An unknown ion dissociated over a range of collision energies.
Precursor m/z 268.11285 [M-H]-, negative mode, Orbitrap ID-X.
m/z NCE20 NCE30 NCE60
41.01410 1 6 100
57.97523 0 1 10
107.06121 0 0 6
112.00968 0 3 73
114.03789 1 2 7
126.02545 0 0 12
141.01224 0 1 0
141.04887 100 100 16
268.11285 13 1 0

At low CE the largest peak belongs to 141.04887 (C6H9N2S-); by high CE, 41.01410 (CHN2-) is largest.
Which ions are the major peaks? 141.04887 C6H9N2S-; 126.02545 C5H6N2S-; 112.00968 C4H4N2S-; 41.01410 CHN2-. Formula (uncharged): C12H19N3O2S. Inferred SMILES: CCc1nc(NC(=O)NCC2CCCO2)sc1C.
